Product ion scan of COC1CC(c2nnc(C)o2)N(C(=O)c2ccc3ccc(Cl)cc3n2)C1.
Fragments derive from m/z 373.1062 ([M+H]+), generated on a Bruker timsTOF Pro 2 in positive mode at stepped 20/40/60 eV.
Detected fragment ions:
373.1067:20 = C18H18ClN4O3+|289.0744:31 = C15H14ClN2O2+|190.0060:10 = C10H5ClNO+|180.0215:4|162.0112:100 = C9H5ClN+|127.0420:3 = C9H5N+
CCS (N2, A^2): 182.2
